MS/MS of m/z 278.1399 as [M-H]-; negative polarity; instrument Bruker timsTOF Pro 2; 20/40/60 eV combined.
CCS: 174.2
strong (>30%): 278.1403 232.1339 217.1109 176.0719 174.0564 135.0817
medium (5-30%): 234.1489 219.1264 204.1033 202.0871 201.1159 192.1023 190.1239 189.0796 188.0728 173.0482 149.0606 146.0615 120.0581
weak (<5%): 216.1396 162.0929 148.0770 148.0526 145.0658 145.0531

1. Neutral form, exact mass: 279.1471
2. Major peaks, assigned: 217.1109 C13H15NO2-; 176.0719 C10H10NO2-; 174.0564 C10H8NO2-
3. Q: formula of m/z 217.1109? C13H15NO2-
4. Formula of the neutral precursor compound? C15H21NO4
5. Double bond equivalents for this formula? 6
6. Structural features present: carboxylic acid; amide; methoxy; benzene ring
7. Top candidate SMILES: CCCN(CC(=O)O)C(=O)c1cc(C)c(OC)c(C)c1
